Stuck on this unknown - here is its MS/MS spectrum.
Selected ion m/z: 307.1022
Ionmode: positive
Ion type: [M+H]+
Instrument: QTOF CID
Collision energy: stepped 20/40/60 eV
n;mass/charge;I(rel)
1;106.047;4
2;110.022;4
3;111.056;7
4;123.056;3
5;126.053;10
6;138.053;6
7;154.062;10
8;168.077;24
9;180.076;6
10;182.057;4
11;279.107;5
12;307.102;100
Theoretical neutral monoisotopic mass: 306.0940
Ion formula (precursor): C11H14F3N4O3+
Key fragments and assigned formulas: 279.107 C10H14F3N4O2+, 182.057 C7H8N3O3+, 180.076 C8H10N3O2+, 168.077 C7H10N3O2+, 154.062 C6H8N3O2+, 138.053 C5H7F3N+, 126.053 C4H7F3N+, 111.056 C5H7N2O+
What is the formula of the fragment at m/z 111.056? C5H7N2O+
Identify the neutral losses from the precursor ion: CO (carbon monoxide) to 279.107
Molecular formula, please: C11H13F3N4O3
Compute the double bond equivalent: 6
Functional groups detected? lactam; aniline nitrogen; piperazine; pyrimidine; trifluoromethyl
Molecule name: 3-methyl-6-[3-oxo-4-(2,2,2-trifluoroethyl)piperazin-1-yl]-1,2,3,4-tetrahydropyrimidine-2,4-dione
Identify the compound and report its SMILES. c1(=O)cc(N2CCN(CC(F)(F)F)C(=O)C2)[nH]c(=O)n1C
